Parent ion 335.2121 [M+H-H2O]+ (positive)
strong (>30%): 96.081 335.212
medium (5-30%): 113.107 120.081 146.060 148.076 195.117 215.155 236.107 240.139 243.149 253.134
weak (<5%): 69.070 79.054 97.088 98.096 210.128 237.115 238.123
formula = C22H28N2O2
precursor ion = C22H27N2O+
smiles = Cc1ccc(C(O)(C(=O)NNC2CCCCC2)c2ccc(C)cc2)cc1
instrument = Orbitrap ID-X
collision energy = 20% (normalized)
